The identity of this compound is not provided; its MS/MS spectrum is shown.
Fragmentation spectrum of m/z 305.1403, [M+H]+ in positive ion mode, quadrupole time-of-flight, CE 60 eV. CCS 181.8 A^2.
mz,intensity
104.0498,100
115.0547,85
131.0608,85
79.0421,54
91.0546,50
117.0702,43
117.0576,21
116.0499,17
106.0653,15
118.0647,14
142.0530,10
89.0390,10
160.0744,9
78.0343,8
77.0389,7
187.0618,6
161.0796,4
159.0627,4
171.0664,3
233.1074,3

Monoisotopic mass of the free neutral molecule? 304.1324
Formula, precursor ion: C18H17N4O+
Exercise: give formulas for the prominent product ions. 117.0702 C9H9+, 115.0547 C9H7+, 104.0498 C7H6N+, 91.0546 C7H7+, 79.0421 C5H5N+
Propose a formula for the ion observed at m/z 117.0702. C9H9+
Based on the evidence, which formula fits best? C18H16N4O
What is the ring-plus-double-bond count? 13
Write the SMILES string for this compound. O=C(Nc1cc(-c2ccncc2)n[nH]1)C1(c2ccccc2)CC1
What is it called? 1-phenyl-N-[3-(pyridin-4-yl)-1H-pyrazol-5-yl]cyclopropane-1-carboxamide
